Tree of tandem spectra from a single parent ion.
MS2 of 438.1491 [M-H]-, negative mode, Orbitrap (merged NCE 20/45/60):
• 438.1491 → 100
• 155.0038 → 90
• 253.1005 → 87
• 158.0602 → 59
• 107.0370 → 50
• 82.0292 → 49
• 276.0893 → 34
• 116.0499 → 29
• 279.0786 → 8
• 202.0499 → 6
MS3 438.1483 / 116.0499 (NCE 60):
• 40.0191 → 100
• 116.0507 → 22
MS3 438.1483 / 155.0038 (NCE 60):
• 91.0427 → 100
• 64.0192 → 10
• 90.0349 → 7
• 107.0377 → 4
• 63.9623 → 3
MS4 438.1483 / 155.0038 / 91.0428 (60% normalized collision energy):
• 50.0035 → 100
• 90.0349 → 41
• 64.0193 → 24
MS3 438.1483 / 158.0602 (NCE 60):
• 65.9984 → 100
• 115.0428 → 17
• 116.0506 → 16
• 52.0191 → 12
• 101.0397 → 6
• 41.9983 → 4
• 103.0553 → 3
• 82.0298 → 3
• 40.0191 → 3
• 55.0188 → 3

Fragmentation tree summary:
C23H24N3O4S-, minus C15H18N2O4S gives C8H6N-
C23H24N3O4S-, minus C17H19N2O2 gives C6H5NO2S-, minus O2S gives C6H5N-
Formula: C23H25N3O4S
Smiles: Cc1onc(-c2ccccc2)c1C(=O)Nc1ccc(S(=O)(=O)N2CCC(C)CC2)cc1
